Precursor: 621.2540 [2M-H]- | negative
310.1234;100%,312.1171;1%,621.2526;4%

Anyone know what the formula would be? C14H21N3O3S. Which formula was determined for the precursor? C28H41N6O6S2-. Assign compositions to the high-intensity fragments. 310.1234 C14H20N3O3S-. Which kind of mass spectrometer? Bruker timsTOF Pro 2. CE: 20 eV. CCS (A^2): 238.1.
